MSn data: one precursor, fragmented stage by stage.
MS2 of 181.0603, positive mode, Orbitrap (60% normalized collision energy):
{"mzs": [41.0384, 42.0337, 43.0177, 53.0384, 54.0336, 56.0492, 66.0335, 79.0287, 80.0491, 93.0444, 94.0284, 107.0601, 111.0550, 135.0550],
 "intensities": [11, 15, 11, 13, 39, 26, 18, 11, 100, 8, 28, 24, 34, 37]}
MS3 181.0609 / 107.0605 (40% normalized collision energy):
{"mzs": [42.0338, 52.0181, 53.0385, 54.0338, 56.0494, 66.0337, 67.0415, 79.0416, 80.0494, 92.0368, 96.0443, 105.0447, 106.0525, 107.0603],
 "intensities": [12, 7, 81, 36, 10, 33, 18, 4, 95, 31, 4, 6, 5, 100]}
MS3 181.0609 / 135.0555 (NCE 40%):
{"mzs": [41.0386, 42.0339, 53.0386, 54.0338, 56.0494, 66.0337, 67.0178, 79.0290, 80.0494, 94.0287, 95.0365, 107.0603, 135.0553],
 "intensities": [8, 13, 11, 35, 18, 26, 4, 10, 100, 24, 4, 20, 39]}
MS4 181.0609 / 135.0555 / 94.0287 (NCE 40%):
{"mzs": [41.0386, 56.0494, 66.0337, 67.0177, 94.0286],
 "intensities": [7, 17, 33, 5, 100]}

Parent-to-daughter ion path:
C8H9N2O3+, minus C2H2O3 gives C6H7N2+
C8H9N2O3+, minus CH2O2 gives C7H7N2O+, minus C2H3N gives C5H4NO+
Adduct	[M+H]+
Formula	C8H8N2O3
Smiles	CC(=O)Nc1ccc(C(=O)O)nc1
